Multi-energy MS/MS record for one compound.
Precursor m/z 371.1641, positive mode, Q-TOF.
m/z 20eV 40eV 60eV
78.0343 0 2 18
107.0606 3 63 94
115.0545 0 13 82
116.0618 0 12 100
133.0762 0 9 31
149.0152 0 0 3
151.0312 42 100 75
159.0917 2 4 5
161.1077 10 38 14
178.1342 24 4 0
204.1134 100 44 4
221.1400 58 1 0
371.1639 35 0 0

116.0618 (C9H8+) becomes the base peak at high energy, while 204.1134 (C11H14N3O+) holds that role at low energy.
1. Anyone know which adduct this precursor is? [M+H]+
2. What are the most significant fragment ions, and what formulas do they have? 221.1400 C11H17N4O+; 204.1134 C11H14N3O+; 178.1342 C10H16N3+; 161.1077 C10H13N2+; 151.0312 C9H8Cl+; 133.0762 C8H9N2+; 116.0618 C9H8+; 115.0545 C9H7+
3. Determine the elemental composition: C20H23ClN4O
4. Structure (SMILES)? O=C(NC1CCN(c2ccccn2)CC1)NC1CCc2cc(Cl)ccc21
